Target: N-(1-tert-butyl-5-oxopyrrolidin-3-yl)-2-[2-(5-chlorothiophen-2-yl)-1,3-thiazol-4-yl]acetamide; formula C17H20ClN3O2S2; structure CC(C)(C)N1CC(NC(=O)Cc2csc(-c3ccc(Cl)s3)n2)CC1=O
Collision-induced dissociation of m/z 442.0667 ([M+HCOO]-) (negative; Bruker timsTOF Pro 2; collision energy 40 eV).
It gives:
[70.9952,0.15]|[138.9966,0.02] "C5H3N2OS-"|[213.9558,1.00] "C8H5ClNS2-"|[256.9606,0.18] "C9H6ClN2OS2-"|[396.0604,0.35] "C17H19ClN3O2S2-"
Ion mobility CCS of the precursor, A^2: 209.5
